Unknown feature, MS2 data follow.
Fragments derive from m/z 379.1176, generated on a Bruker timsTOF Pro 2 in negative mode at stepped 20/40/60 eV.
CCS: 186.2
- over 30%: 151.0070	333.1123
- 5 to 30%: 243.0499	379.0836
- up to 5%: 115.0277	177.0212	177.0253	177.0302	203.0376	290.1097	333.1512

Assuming [M+HCOO]-, what neutral mass results? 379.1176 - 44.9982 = 334.1194 Da.
Accurate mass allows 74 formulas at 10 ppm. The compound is C16H19ClN4O2 (-0.8 ppm, 9 rings plus double bonds).
Working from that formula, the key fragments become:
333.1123 C16H18ClN4O2-, loss of formic acid from the adduct (CH2O2)
151.0070 C7H4ClN2-, loss of C10H16N2O4
Bond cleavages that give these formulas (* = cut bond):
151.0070 *N(*)c1cccc(Cl)c1C#N
The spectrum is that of 3-[4-(3-chloro-2-cyanophenyl)piperazin-1-yl]oxolane-3-carboxamide, C16H19ClN4O2, SMILES Clc1cccc(N2CCN(C3(C(N)=O)CCOC3)CC2)c1C#N.
